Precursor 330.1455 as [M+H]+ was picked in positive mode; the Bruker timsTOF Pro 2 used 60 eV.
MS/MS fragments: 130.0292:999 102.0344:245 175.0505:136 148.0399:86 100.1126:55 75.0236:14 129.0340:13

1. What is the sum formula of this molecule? C17H19N3O4
2. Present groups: carboxylic acid, amide, benzene ring
3. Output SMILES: O=C(O)c1nn(CC(=O)N2CCCCCC2)c(=O)c2ccccc12
4. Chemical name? 3-[2-(azepan-1-yl)-2-oxoethyl]-4-oxo-3,4-dihydrophthalazine-1-carboxylic acid
